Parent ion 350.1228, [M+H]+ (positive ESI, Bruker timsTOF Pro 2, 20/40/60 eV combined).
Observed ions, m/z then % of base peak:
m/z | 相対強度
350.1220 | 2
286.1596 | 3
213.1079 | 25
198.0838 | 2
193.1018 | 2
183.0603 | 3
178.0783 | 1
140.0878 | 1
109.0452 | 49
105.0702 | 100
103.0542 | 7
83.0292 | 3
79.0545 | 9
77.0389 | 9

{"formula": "C18H20FNO3S", "smiles": "Cc1cccc(CS(=O)(=O)CC(=O)N(C)Cc2ccccc2F)c1", "name": "N-[(2-fluorophenyl)methyl]-N-methyl-2-[(3-methylphenyl)methanesulfonyl]acetamide"}
